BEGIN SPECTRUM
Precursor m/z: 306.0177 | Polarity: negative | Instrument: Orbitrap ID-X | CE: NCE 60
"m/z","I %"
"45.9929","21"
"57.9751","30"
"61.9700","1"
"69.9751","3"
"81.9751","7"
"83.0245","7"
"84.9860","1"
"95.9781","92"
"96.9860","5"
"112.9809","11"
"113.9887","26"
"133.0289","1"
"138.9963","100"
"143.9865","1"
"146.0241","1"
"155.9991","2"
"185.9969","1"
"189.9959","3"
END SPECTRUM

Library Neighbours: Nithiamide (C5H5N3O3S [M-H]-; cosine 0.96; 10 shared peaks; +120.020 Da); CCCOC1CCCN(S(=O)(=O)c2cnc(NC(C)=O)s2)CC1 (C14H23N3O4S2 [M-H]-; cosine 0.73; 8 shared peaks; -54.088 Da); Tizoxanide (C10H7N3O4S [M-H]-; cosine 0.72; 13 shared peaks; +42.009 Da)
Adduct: [M-H]-
Formula: C12H9N3O5S
Precursor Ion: C12H8N3O5S-
Fragments: 113.9887 C3H2N2OS-; 112.9809 C3HN2OS-; 95.9781 C3N2S-; 81.9751 C3NS-; 45.9929 NO2-
Class: Benzenoids > Benzene and substituted derivatives > Benzoic acids and derivatives
Name: Nitazoxanide
Smiles: C(C)(=O)Oc1ccccc1C(=O)Nc1ncc([N+](=O)[O-])s1
